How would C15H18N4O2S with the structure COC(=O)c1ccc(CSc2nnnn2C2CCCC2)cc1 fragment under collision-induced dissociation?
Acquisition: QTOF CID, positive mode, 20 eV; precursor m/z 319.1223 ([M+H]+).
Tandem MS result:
mz|rel_int|annotation
149.060|999|C9H9O2+
219.034|373|C9H7N4OS+
251.060|172|C10H11N4O2S+
149.006|133|C8H5OS+
319.122|47|C15H19N4O2S+
287.096|44|C14H15N4OS+
121.065|35|C8H9O+
221.031|28|
CCS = 176.2
